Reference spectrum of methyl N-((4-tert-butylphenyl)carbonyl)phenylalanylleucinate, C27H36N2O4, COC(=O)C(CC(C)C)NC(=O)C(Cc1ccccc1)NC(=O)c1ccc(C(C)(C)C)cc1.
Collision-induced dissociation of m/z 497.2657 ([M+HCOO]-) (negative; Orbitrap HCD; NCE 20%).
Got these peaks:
over 30%: 451.2579
5 to 30%: 44.9976 [CHO2-] / 176.1067 / 242.1169 / 274.1429 / 375.2417 / 419.2316
up to 5%: 140.0706
